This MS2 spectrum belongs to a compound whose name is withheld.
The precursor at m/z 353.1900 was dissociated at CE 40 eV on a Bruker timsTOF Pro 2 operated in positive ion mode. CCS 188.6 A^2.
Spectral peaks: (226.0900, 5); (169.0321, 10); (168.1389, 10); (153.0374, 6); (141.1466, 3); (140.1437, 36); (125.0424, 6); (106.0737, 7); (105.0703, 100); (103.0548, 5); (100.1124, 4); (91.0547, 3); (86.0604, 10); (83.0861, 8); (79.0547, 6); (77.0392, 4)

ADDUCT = [M+H]+
FORMULA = C18H28N2O3S
SMILES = Cc1ccc(C)c(S(=O)(=O)NC(C)(C)C(=O)NCC2CCCC2)c1
